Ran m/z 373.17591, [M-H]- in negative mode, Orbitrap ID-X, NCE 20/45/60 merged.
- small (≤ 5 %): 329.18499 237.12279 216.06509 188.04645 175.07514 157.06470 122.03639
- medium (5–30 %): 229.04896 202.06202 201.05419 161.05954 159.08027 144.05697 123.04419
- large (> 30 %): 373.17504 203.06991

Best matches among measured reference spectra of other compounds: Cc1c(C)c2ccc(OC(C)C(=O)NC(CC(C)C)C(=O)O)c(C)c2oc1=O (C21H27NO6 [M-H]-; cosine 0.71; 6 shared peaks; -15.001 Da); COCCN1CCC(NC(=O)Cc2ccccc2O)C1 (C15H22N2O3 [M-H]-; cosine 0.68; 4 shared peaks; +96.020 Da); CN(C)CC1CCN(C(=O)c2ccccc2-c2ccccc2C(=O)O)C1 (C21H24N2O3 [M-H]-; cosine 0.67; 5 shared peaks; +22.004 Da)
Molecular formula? C20H26N2O5
What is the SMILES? Cc1c(CC(=O)NCCCN2CCOCC2)c(=O)oc2c(C)c(O)ccc12
